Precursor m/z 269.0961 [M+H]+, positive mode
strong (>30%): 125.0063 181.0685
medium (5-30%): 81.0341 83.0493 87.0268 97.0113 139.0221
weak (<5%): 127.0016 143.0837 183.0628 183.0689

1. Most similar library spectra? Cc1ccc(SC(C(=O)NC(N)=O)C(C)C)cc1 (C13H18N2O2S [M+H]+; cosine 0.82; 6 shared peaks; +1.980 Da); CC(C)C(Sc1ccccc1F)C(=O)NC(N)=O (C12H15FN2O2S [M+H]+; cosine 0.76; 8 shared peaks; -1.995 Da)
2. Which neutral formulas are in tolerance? C12H16N2O3S (+2.5 ppm), C10H21O4PS (-3.7 ppm), C8H15F2N4O2P (-4.6 ppm), C13H17O4P (+8.9 ppm); 28 CHNOPSFCl formulas within 10 ppm
3. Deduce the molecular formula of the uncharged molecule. C12H16N2O3S
4. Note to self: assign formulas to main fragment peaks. 181.0685 C10H13OS+; 125.0063 C6H5OS+; 97.0113 C5H5S+
5. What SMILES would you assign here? CC(C)C(Sc1ccc(O)cc1)C(=O)NC(N)=O
6. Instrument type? Bruker timsTOF Pro 2
7. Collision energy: 20/40/60 eV combined
8. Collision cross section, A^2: 160.7
